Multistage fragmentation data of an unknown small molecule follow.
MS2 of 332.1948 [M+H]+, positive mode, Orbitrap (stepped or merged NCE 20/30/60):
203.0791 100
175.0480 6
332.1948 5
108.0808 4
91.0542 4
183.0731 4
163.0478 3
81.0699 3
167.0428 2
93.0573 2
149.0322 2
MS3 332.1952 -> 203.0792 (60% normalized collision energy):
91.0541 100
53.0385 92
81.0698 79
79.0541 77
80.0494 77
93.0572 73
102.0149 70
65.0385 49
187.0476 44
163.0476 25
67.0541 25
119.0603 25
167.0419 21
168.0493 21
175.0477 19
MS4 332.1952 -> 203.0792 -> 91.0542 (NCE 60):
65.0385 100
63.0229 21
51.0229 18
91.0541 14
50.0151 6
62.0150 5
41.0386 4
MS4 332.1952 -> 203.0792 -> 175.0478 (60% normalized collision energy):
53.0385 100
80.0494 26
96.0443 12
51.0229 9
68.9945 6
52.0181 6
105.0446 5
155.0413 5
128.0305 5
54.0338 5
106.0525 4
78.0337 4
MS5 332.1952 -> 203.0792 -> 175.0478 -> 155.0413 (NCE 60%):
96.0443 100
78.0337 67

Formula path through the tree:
C16H25F3N3O+ -(C7H15NO)-> C9H10F3N2+ -(C2H4)-> C7H6F3N2+ -(FH)-> C7H5F2N2+
Question: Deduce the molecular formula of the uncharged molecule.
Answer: C16H24F3N3O
Question: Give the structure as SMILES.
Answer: c12c(CNC3CCOC(C)(C)C3)nc(C(F)(F)F)n1CCCC2
